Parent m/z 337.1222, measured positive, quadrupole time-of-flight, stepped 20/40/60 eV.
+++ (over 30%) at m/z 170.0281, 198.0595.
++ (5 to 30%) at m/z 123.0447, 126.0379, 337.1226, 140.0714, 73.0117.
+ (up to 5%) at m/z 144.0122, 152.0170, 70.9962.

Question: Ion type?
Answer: [M+H]+
Question: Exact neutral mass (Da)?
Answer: 336.1144
Question: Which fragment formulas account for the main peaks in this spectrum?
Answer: 198.0595 C9H12NO2S+, 170.0281 C7H8NO2S+, 140.0714 C7H10NO2+, 126.0379 C6H8NS+, 123.0447 C7H7O2+
Question: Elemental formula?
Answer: C16H20N2O4S
Question: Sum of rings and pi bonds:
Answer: 8
Question: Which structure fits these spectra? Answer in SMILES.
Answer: CCOC(=O)c1sc(C(C)NC(=O)c2ccc(CC)o2)nc1C
